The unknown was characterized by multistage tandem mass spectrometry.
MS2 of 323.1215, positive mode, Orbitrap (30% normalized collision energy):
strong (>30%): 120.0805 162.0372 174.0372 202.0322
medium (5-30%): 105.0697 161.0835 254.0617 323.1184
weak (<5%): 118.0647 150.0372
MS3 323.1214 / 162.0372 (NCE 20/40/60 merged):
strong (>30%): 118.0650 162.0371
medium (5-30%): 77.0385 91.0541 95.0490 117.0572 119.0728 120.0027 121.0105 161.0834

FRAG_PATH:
C19H19N2OS+, minus C10H11NO gives C9H8NS+
1. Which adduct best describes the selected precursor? [M+H]+
2. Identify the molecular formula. C19H18N2OS
3. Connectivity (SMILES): Cn1cc(SCC(=O)N2CCc3ccccc32)c2ccccc21
